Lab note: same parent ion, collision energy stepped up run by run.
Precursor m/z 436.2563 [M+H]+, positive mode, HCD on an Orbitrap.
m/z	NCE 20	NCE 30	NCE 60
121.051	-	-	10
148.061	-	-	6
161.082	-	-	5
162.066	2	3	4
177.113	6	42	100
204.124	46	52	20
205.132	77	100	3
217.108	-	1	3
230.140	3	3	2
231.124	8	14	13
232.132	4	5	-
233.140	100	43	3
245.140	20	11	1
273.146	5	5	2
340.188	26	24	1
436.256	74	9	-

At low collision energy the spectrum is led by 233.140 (C12H17N4O+); at high energy, 177.113 (C9H13N4+) takes over.
Main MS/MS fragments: 245.140 C13H17N4O+; 233.140 C12H17N4O+; 231.124 C12H15N4O+; 205.132 C10H15N5+; 204.124 C10H14N5+; 177.113 C9H13N4+. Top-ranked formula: C22H29N9O. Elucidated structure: CN(C(=O)c1ccc(N2CCCC2)nn1)C1CN(c2ccc3nnc(C(C)(C)C)n3n2)C1.
